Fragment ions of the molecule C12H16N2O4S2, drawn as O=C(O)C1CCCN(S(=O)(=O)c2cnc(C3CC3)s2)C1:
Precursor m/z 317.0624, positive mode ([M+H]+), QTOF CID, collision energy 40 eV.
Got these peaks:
80.0503 7 C5H6N+
82.0657 4 C5H8N+
84.0817 7 C5H10N+
85.0112 8
97.0113 16
98.0096 16
110.0606 5 C6H8NO+
124.0223 100 C6H6NS+
125.0298 63 C6H7NS+
126.0378 52 C6H8NS+
128.0712 8 C6H10NO2+
140.0174 12
187.9844 45 C6H6NO2S2+
217.0105 6 C7H9N2O2S2+
271.0580 7 C11H15N2O2S2+
317.0631 6 C12H17N2O4S2+
